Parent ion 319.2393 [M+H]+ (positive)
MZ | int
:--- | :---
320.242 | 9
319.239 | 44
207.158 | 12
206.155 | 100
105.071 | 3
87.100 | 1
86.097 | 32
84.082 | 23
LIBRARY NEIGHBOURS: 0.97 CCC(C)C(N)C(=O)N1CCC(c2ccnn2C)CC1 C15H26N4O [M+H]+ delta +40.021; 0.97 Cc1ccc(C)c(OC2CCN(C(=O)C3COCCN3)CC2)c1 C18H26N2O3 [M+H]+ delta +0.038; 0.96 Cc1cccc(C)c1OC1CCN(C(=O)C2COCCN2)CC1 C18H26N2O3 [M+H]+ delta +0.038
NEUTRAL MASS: 318.2307
CANDIDATE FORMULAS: C16H31FN2O3 (+0.5 ppm), C19H30N2O2 (+4.1 ppm), C16H34N2O2S (-6.5 ppm), C14H28F2N6 (-7.3 ppm); 10 CHNOPSFCl formulas within 10 ppm
FORMULA: C19H30N2O2
PRECURSOR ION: C19H31N2O2+
FRAGMENTS: 206.155 C13H20NO+, 105.071 C8H9+, 86.097 C5H12N+, 84.082 C5H10N+
SMILES: CC(C)(C)C(N)C(=O)N1CCC(OCCc2ccccc2)CC1
INSTRUMENT: Bruker timsTOF Pro 2
COLLISION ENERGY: stepped 20/40/60 eV
